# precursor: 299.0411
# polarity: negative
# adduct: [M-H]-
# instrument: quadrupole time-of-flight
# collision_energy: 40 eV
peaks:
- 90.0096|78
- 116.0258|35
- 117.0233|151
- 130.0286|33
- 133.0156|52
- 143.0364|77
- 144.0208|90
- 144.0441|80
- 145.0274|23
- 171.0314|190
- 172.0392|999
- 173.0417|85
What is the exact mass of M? 300.0481
Which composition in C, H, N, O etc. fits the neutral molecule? C14H9FN4OS
Major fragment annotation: 172.0392 C8H4N4O-; 171.0314 C8H3N4O-; 144.0208 C7H2N3O-; 143.0364 C7H3N4-; 116.0258 C6H2N3-
What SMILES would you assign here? N#Cc1cnn2c(O)cc(CSc3ccccc3F)nc12
